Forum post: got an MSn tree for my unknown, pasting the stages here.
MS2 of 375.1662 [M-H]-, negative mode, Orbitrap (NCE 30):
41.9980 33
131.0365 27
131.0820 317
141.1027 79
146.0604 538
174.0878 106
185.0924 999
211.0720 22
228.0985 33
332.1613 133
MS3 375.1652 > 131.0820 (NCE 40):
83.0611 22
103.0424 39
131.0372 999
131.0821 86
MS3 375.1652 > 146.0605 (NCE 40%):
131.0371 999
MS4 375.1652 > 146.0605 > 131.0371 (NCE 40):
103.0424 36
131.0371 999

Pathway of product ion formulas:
C18H23N4O5- -(C13H12N2O3)-> C5H11N2O2-
C18H23N4O5- -(C9H15N3O4)-> C9H8NO- -(CH3)-> C8H5NO-
{"formula": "C18H24N4O5", "class": "Carboxylic acids and derivatives / Amino acids, peptides, and analogues", "smiles": "c1(OC)cccc2ccn(CCC(=O)NC(CCCNC(N)=O)C(=O)O)c12"}
